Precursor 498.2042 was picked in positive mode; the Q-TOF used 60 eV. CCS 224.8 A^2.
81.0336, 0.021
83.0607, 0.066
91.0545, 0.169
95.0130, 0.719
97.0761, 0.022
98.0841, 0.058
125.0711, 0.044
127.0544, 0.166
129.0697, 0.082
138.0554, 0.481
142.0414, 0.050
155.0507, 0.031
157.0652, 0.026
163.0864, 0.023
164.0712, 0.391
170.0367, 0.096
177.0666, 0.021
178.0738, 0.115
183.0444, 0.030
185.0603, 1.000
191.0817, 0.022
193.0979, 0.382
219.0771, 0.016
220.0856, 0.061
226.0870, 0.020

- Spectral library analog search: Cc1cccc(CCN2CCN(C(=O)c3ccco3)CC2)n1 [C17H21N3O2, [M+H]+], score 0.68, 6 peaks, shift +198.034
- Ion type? [M+H]+
- Formula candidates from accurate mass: C29H27N3O5 (+3.7 ppm), C16H38Cl2FN7OS2 (+5.8 ppm), C14H35N5O12S (-6.8 ppm); 294 CHNOPSFCl formulas within 10 ppm
- Elemental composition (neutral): C29H27N3O5
- Which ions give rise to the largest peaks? 193.0979 C10H13N2O2+, 185.0603 C12H9O2+, 178.0738 C9H10N2O2+, 164.0712 C9H10NO2+, 138.0554 C7H8NO2+, 127.0544 C10H7+, 95.0130 C5H3O2+, 91.0545 C7H7+
- Substructure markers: 91.0545 = benzyl/tropylium
- What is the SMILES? O=C(NCc1ccccc1)c1cc2ccccc2cc1OCC(=O)N1CCN(C(=O)c2ccco2)CC1
- Compound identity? N-benzyl-3-{2-[4-(furan-2-carbonyl)piperazin-1-yl]-2-oxoethoxy}naphthalene-2-carboxamide
